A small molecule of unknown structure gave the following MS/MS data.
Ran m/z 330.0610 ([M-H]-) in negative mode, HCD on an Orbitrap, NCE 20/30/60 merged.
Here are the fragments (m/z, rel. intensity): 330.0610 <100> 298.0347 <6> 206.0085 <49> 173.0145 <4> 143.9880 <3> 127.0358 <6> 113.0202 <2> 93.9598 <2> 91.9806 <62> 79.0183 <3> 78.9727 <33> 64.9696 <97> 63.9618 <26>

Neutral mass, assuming [M-H]-: 330.0610 + 1.0073 = 331.0683 Da.
Within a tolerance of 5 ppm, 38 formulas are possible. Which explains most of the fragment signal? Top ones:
C9H16ClF2N5O2S +0.4 ppm, 96%
C8H16F2N5O3PS +1.0 ppm, 98%
C10H20ClFN3O2PS -1.1 ppm, 95%
C14H15F2NO4S -2.1 ppm, 100%
The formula C14H15F2NO4S best accounts for the observed fragments, at -2.1 ppm and RDBE 7.
Breaking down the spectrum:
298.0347 C13H10F2NO3S-, loss of methanol (CH4O)
173.0145 C6H7NO3S-, loss of C8H7F2O
127.0358 C7H5F2-, loss of C7H9NO4S
91.9806 CH2NO2S-, loss of C13H12F2O2
78.9727 HNO2S-, loss of C14H13F2O2
64.9696 HO2S-, loss of C14H13F2NO2
63.9618 O2S-, loss of C14H14F2NO2
So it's COC(CNS(=O)(=O)Cc1cc(F)cc(F)c1)c1ccco1, which fits C14H15F2NO4S.
